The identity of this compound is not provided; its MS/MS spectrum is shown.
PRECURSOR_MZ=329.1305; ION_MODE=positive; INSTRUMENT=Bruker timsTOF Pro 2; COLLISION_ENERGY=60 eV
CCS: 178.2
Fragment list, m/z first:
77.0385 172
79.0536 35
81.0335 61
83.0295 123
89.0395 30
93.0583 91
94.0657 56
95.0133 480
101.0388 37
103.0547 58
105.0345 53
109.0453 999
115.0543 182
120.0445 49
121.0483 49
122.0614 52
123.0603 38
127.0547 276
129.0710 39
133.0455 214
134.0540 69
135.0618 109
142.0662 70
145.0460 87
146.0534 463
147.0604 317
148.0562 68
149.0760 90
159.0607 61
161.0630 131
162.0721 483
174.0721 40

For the [M+H]+ case the neutral comes to 329.1305 - 1.0073 = 328.1232 Da.
Taking C18H17FN2O3 from the 61 candidates at 10 ppm (+2.8 ppm error, RDBE 11).
Subformula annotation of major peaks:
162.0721 C10H9FN+, loss of C8H9NO3
147.0604 C10H8F+, loss of C8H10N2O3
146.0534 C10H7F+, loss of C8H11N2O3
127.0547 C10H7+, loss of C8H11FN2O3
109.0453 C7H6F+, loss of C11H12N2O3; fluorobenzyl
Cleavage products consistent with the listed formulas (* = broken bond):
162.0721 *C1CC(c2cccc(F)c2)N(*)C1
109.0453 *C(*)c1cccc(F)c1
The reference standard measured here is 5-(3-fluorophenyl)-1-{[5-(furan-2-yl)-1,2-oxazol-3-yl]methyl}pyrrolidin-3-ol, C18H17FN2O3, OC1CC(c2cccc(F)c2)N(Cc2cc(-c3ccco3)on2)C1.
